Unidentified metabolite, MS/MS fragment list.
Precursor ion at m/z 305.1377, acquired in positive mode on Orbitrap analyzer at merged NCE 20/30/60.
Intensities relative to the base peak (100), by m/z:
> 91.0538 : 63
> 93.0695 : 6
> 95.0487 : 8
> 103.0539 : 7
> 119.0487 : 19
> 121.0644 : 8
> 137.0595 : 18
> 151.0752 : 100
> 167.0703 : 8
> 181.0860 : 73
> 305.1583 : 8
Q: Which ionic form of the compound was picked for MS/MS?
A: [M+H]+
Q: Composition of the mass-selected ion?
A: C17H21O5+
Q: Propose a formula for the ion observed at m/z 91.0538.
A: C7H7+
Q: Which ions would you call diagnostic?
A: 91.0538 = benzyl/tropylium
Q: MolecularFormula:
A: C17H20O5
Q: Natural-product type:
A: Shikimates and Phenylpropanoids; Stilbenoids; Monomeric stilbenes
Q: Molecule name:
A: Dendrophenol
Q: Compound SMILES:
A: COc1cc(CCc2cc(OC)c(O)c(OC)c2)ccc1O
